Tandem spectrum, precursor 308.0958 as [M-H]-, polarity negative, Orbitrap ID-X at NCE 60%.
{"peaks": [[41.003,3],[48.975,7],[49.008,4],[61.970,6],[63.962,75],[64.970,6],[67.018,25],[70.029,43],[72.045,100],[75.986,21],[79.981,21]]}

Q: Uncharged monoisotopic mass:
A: 309.1035
Q: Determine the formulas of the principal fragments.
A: 75.986 CH2NOS-, 72.045 C3H6NO-, 70.029 C3H4NO-, 67.018 C4H3O-, 63.962 O2S-
Q: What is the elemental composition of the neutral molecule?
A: C15H19NO4S
Q: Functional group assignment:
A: alcohol, sulfonamide, benzene ring, furan
Q: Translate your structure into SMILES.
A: CC(O)(CNS(=O)(=O)CCc1ccccc1)c1ccco1
